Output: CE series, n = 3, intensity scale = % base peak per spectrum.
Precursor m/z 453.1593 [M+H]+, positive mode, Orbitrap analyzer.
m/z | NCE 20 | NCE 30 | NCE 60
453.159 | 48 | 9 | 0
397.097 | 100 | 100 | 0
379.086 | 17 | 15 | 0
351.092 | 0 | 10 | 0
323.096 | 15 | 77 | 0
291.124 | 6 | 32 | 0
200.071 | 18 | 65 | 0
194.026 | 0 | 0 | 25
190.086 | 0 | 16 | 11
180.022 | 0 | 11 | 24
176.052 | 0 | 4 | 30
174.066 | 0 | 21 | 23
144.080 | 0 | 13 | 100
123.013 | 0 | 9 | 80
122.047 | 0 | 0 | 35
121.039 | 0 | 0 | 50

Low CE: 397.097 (C19H17N4O4S+) most intense. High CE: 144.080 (C10H10N+) most intense.
{"fragments": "397.097 C19H17N4O4S+, 379.086 C19H15N4O3S+, 351.092 C18H15N4O2S+, 323.096 C17H15N4OS+, 200.071 C12H10NO2+, 190.086 C11H12NO2+, 180.022 C7H6N3OS+, 176.052 C10H10NS+", "formula": "C23H24N4O4S", "smiles": "CC(C)(C)OC(=O)CN1C(=O)C(Sc2nnc(-c3ccncc3)o2)CCc2ccccc21", "name": "tert-butyl 2-[2-oxo-3-[(5-pyridin-4-yl-1,3,4-oxadiazol-2-yl)sulfanyl]-4,5-dihydro-3H-1-benzazepin-1-yl]acetate"}
